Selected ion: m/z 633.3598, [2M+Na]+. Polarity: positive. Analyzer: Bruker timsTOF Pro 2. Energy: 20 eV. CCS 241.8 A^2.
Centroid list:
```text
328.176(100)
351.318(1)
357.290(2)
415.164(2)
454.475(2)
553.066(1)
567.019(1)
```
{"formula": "C15H23N5O2"}
